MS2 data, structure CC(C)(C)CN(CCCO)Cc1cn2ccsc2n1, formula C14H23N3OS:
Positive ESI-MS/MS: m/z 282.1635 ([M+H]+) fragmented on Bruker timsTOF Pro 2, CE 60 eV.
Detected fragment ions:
(110.0066,10)
(111.0017,100)
(137.0174,91)
